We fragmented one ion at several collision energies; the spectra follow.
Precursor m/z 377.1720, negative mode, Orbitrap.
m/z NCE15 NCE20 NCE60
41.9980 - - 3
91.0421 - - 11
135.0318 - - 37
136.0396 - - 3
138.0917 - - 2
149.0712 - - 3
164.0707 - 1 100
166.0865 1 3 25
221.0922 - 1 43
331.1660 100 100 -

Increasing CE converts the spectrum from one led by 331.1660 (C18H23N2O4-) to one led by 164.0707 (C9H10NO2-).
Adduct	[M+HCOO]-
Fragments	331.1660 C18H23N2O4-; 221.0922 C11H13N2O3-; 166.0865 C9H12NO2-; 164.0707 C9H10NO2-; 135.0318 C7H5NO2-; 91.0421 C6H5N-
Formula	C18H24N2O4
Smiles	CCOC(=O)c1cccc(NC(=O)CNC(=O)C2CCCCC2)c1
